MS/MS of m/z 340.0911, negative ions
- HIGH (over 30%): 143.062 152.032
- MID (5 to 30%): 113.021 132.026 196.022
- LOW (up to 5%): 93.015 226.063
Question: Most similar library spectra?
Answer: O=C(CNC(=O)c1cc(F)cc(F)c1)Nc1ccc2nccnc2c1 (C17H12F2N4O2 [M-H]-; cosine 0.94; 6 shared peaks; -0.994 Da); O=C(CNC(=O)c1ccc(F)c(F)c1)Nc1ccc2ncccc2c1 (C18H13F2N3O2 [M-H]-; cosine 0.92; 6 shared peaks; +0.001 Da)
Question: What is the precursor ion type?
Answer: [M-H]-
Question: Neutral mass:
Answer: 341.0976
Question: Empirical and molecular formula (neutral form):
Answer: C18H13F2N3O2
Question: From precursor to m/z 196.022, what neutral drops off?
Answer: C9H8N2
Question: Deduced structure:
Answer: C(=O)(NCC(=O)Nc1ccc2ncccc2c1)c1cc(F)cc(F)c1
Question: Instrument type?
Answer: Bruker timsTOF Pro 2
Question: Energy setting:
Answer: 40 eV
Question: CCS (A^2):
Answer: 180.5
